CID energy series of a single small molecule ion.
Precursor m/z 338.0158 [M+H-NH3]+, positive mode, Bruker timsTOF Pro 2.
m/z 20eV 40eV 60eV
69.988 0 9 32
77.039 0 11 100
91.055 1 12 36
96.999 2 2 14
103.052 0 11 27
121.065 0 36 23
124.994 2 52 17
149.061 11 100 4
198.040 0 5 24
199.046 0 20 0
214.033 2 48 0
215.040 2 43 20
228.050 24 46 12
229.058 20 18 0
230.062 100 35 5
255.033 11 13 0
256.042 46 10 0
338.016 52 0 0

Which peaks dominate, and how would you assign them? 215.040 C9H11O4S+, 149.061 C9H9O2+, 124.994 C5H3NOS+, 121.065 C8H9O+, 96.999 C4H3NS+, 91.055 C7H7+, 77.039 C6H5+. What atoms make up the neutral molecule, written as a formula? C14H14N2O5S2. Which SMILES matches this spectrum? Cc1cc(C(=O)O)cc(S(=O)(=O)Nc2ccsc2C(N)=O)c1C.
